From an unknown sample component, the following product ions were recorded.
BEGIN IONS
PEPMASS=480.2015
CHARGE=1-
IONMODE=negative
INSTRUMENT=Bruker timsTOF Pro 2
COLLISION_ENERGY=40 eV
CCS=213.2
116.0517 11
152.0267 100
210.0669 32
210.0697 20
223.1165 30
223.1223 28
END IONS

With [M+HCOO]- as the ion type, we get M = 480.2015 - 44.9982 = 435.2033.
Mass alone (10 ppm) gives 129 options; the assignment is C21H30ClN5O3, error -1.0 ppm, RDBE 9.
My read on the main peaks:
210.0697 C11H13ClNO-, loss of C11H18N4O4
152.0267 C8H7ClN-, loss of C14H24N4O5
116.0517 C8H6N-, loss of C14H25ClN4O5
Possible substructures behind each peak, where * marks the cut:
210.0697 *C(c1ccc(Cl)cc1)N1CCOCC1
152.0267 *NCC(*)c1ccc(Cl)cc1
Solution: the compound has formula C21H30ClN5O3 and SMILES C1COCCN1C(CNC(=O)N1CCC(N2CCNC2=O)CC1)c1ccc(Cl)cc1.
